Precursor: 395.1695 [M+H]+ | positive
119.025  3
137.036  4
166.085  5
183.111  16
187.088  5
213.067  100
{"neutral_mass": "394.1617", "candidate_formulas": "C19H21F3N4O2 (+1.4 ppm), C9H28ClFN10S2 (+2.5 ppm), C22H20F2N4O (+4.3 ppm), C24H26O3S (+5.0 ppm), C13H28F2N2O7S (+9.4 ppm); 120 CHNOPSFCl formulas within 10 ppm", "formula": "C19H21F3N4O2", "precursor_ion": "C19H22F3N4O2+", "smiles": "c1ccccc1Oc1cc(NC(=O)NCC2CCN(CC(F)(F)F)C2)ccn1", "instrument": "Bruker timsTOF Pro 2", "collision_energy": "stepped 20/40/60 eV", "ccs": "191.8"}
